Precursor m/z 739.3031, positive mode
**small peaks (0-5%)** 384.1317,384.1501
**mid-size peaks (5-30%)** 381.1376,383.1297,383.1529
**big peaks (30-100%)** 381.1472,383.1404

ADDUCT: [2M+Na]+
FORMULA: C19H23ClN4O
PRECURSOR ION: C38H46Cl2N8NaO2+
INSTRUMENT: Bruker timsTOF Pro 2
COLLISION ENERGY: 40 eV
CCS: 260.2
